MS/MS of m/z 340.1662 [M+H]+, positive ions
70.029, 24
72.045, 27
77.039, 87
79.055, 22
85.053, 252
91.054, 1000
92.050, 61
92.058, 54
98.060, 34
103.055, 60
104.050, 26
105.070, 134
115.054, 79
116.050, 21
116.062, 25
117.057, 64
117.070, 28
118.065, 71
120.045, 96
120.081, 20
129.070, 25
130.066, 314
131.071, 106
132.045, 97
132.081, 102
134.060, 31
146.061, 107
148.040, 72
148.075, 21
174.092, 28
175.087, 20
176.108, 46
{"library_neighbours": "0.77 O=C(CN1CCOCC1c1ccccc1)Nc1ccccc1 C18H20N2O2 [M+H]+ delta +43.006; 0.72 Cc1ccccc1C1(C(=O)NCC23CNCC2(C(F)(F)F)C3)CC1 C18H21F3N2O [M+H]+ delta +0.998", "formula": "C19H21N3O3", "fragments": "146.061 C9H8NO+, 132.081 C9H10N+, 132.045 C8H6NO+, 130.066 C9H8N+, 120.045 C7H6NO+, 105.070 C8H9+, 91.054 C7H7+, 85.053 C4H7NO+", "diagnostic_ions": "91.054 = benzyl/tropylium, 77.039 = phenyl", "name": "2-[2-(3-phenylmorpholin-4-yl)acetamido]benzamide", "smiles": "C(=O)(CN1CCOCC1c1ccccc1)Nc1ccccc1C(N)=O", "instrument": "Bruker timsTOF Pro 2", "collision_energy": "60 eV", "ccs": "180.6"}
